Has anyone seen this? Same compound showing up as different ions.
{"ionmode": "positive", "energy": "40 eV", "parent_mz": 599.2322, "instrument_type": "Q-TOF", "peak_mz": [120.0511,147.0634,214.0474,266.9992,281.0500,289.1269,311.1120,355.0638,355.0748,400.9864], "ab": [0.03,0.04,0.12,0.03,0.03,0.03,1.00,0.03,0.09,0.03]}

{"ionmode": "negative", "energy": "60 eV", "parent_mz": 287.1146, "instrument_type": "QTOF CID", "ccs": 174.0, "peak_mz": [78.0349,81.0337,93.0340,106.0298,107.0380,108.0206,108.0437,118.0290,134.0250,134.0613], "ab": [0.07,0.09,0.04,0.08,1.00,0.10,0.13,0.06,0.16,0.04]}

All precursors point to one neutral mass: 288.1215 from 599.2322 as [2M+Na]+; 288.1219 from 287.1146 as [M-H]-.
FORMULA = C14H16N4O3
FRAGMENTS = from the [2M+Na]+ precursor, 311.1120 C14H16N4NaO3+; 214.0474 C10H9NNaO3+
SMILES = CCC(=O)Nc1ccc(O)c(C(=O)Nc2ccn(C)n2)c1
